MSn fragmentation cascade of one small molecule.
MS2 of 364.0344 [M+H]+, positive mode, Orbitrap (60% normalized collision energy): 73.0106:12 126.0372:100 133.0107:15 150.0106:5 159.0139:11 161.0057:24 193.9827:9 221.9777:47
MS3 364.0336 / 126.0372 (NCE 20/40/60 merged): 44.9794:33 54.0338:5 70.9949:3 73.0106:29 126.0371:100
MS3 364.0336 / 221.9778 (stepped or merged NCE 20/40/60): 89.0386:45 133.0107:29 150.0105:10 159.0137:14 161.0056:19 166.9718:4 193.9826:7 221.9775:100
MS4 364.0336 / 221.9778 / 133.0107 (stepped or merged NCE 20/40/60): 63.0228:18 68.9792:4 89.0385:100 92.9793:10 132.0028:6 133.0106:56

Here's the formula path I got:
C16H15ClN3OS2+, minus C10H7ClN2OS gives C6H8NS+
C16H15ClN3OS2+, minus C6H10N2S gives C10H5ClNOS+
1. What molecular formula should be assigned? C16H14ClN3OS2
2. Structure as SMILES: Cc1csc(CCNC(=O)c2sc(Cl)nc2-c2ccccc2)n1
3. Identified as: 2-chloro-N-[2-(4-methyl-1,3-thiazol-2-yl)ethyl]-4-phenyl-1,3-thiazole-5-carboxamide
